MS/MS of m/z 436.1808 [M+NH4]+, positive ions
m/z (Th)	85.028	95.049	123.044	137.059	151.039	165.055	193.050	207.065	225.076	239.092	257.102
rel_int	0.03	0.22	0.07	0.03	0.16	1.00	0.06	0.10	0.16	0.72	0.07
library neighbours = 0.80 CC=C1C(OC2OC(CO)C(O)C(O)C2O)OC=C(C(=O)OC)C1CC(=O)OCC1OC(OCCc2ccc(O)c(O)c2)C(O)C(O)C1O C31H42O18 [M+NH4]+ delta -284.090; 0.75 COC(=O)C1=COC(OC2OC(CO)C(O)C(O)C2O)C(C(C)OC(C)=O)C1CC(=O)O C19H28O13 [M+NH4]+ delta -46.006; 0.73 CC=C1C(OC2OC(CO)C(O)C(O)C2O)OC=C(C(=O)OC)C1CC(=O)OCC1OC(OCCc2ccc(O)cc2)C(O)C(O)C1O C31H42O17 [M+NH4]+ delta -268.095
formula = C18H26O11
fragments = 257.102 C12H17O6+, 239.092 C12H15O5+, 225.076 C11H13O5+, 207.065 C11H11O4+, 165.055 C9H9O3+, 151.039 C8H7O3+, 123.044 C7H7O2+, 95.049 C6H7O+
np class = Terpenoids > Monoterpenoids > Secoiridoid monoterpenoids
smiles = CC=C1C(OC2OC(CO)C(O)C(O)C2O)OC=C(C(=O)OC)C1CC(=O)OC
name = oleoside dimethyl ester
instrument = Orbitrap ID-X
collision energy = NCE 15/20/60 merged
